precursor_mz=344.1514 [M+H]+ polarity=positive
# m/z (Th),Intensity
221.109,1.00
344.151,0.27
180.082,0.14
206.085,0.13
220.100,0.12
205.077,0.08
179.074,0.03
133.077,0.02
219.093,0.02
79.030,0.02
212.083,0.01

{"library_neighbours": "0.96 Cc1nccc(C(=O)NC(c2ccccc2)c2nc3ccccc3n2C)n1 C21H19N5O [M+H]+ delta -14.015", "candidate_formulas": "C9H20ClF2N9O (-1.8 ppm), C20H17N5O (+2.4 ppm), C14H24F3NO3S (+3.6 ppm), C11H24Cl2FN7 (-3.8 ppm); 47 CHNOPSFCl formulas within 10 ppm", "formula": "C20H17N5O", "rdbe": "15", "smiles": "Cn1c(C(NC(=O)c2cnccn2)c2ccccc2)nc2ccccc21", "name": "N-[(1-methyl-1H-1,3-benzodiazol-2-yl)(phenyl)methyl]pyrazine-2-carboxamide", "instrument": "Bruker timsTOF Pro 2", "collision_energy": "20/40/60 eV combined", "ccs": "184.1"}
